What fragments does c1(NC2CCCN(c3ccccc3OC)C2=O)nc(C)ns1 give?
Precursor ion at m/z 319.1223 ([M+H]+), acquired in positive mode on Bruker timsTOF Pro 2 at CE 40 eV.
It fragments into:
> 30 %: m/z 176.1075
5–30 %: m/z 127.0327, 133.0526, 160.0759, 161.0837, 168.0596
≤ 5 %: m/z 95.0604, 100.0216, 120.0446, 136.0766
CCS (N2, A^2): 172.2
